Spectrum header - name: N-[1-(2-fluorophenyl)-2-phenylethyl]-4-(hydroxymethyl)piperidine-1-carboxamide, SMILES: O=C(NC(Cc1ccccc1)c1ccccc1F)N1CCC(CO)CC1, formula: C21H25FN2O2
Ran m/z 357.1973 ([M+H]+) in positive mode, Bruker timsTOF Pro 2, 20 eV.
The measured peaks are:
(98.097, 24)|(116.108, 999)|(142.087, 81)|(159.113, 150)|(199.092, 127)|(357.198, 579)
CCS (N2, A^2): 183.9
